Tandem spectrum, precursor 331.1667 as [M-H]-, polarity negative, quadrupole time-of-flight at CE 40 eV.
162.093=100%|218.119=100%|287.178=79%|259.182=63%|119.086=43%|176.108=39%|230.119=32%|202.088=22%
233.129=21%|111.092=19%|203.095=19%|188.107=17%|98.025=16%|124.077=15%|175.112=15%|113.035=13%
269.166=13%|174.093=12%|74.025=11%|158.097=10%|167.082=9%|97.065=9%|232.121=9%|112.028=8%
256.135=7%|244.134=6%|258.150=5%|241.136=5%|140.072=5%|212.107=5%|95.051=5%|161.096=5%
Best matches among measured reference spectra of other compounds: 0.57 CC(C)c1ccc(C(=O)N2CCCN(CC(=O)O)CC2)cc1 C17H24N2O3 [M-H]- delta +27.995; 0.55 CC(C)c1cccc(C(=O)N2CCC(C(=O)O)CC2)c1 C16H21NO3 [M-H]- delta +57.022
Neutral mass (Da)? 332.1736
What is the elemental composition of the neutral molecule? C18H24N2O4
Structure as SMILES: CCCc1ccc(C(=O)NC2CCCCN(CC(=O)O)C2=O)cc1
